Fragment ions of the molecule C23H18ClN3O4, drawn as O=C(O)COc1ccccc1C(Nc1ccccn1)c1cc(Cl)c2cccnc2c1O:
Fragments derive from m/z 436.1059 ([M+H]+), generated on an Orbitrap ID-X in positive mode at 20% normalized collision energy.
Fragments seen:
m/z 342.053 100 [C18H13ClNO4+] | 267.045 8 | 266.037 16 [C16H9ClNO+] | 236.011 3 | 95.060 21 [C5H7N2+]
